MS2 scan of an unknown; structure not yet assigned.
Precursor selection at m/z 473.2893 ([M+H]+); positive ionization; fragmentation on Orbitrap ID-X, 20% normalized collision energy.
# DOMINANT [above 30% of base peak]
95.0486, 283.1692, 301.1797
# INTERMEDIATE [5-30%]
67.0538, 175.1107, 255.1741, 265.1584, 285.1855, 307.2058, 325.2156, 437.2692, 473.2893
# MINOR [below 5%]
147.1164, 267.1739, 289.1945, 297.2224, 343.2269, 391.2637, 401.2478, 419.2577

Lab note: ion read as [M+H]+, so M = 473.2893 - 1.0073 = 472.2820 Da.
With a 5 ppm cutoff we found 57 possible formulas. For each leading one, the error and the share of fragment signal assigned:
C18H38F2N6O6 -0.1 ppm, 71%
C15H41N10O3PS -0.3 ppm, 73%
C28H40O6 -1.0 ppm, 91%
C19H34F2N10O2 -3.0 ppm, 77%
best_formula=C28H40O6 ppm_error=-1.0 rdbe=9
Fragments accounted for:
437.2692 C28H37O4+, loss of two waters (H4O2)
325.2156 C22H29O2+, loss of C6H12O4
301.1797 C19H25O3+, loss of C9H16O3
285.1855 C19H25O2+, loss of C9H16O4
283.1692 C19H23O2+, loss of C9H18O4
265.1584 C19H21O+, loss of C9H20O5
255.1741 C18H23O+, loss of C10H18O5
95.0486 C6H7O+, loss of C22H34O5
67.0538 C5H7+, loss of C23H34O6
Putative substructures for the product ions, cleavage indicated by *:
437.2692 *CC1=C(C)CC(C(C)C2CCC3C4CC5OC56C(*)CCC(=O)C6(C)C4CCC23C)OC1=O
301.1797 *C1CCC2C3CC4OC45C(O)CCC(=O)C5(C)C3CCC12C
285.1855 *C1CCC2C3CC4OC45C(*)CCC(=O)C5(C)C3CCC12C
283.1692 *C1CCC2C3CC4OC45C(*)CCC(=O)C5(C)C3CCC12C
What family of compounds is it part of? Steroids and steroid derivatives
Thus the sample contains Dihydrowithaferin A (C28H40O6), drawn as CC1=C(CO)C(=O)OC(C(C)C2CCC3C4CC5OC56C(O)CCC(=O)C6(C)C4CCC23C)C1.
